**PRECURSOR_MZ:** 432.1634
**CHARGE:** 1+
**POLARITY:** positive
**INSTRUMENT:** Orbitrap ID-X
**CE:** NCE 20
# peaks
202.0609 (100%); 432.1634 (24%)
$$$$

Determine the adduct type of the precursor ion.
[M+H]+
Which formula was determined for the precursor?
C21H21F3N5O2+
Which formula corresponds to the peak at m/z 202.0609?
C10H8N3O2+
Predicted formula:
C21H20F3N5O2
Tentative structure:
Cn1cc(-n2cc(C(=O)N3CCN(c4cccc(C(F)(F)F)c4)CC3)ccc2=O)cn1
